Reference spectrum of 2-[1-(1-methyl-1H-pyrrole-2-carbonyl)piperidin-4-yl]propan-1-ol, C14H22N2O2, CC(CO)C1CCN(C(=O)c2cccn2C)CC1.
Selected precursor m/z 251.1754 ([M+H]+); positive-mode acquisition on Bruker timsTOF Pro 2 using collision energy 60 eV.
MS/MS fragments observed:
108.0448 [100.0] 80.0495 [58.6] 79.0543 [12.6] 78.0339 [8.5]
77.0382 [7.7] 81.0699 [7.1] 110.0966 [7.0] 67.0540 [6.0]
91.0547 [4.5] 82.0648 [3.0] 94.0652 [2.6] 65.0380 [2.1]
